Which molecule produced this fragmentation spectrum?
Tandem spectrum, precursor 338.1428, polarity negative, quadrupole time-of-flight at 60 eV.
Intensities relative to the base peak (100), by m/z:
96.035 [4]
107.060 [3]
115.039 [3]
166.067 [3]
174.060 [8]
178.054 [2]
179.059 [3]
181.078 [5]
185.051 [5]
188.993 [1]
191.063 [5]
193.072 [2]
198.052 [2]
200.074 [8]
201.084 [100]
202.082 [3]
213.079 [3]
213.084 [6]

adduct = [M-H]-
neutral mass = 339.1495
fragments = 213.084 C13H10FN2-, 201.084 C12H10FN2-, 200.074 C12H9FN2-, 181.078 C12H9N2-, 174.060 C10H7FN2-
formula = C18H18FN5O
rdbe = 12
groups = amide, benzene ring, pyrrolidine, imidazole, pyrazole, aryl fluoride
name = 4-(2-fluorophenyl)-2-[1-(1-methyl-1H-pyrazole-4-carbonyl)pyrrolidin-2-yl]-1H-imidazole
smiles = Cn1cc(C(=O)N2CCCC2c2nc(-c3ccccc3F)c[nH]2)cn1
